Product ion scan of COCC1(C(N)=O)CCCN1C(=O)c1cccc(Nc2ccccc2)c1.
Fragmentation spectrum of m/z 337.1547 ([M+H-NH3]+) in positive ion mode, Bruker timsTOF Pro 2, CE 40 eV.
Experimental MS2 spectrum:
tall (>30%)	196.077 [C13H10NO+]; 168.082 [C12H10N+]
medium (5-30%)	167.074 [C12H9N+]
short (<5%)	171.044; 124.077 [C7H10NO+]
CCS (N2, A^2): 185.2
